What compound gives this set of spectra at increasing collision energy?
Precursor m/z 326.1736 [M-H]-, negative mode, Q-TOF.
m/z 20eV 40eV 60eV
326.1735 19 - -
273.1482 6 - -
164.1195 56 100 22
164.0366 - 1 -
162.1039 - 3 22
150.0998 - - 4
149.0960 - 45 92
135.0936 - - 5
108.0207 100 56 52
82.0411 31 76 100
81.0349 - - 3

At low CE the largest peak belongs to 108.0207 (C4H2N3O-); by high CE, 82.0411 (C3H4N3-) is largest.
{"formula": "C16H21N7O", "smiles": "c1(C2CCCC2)cc(NC(=O)Nc2ccn(CCC#N)n2)n(C)n1"}
